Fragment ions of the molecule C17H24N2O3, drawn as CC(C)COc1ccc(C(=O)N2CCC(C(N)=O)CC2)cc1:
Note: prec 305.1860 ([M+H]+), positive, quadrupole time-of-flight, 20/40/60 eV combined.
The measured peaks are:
[65.039, 3] = C5H5+
[93.034, 19] = C6H5O+
[121.029, 100] = C7H5O2+
[177.092, 66] = C11H13O2+
[305.185, 5] = C17H25N2O3+
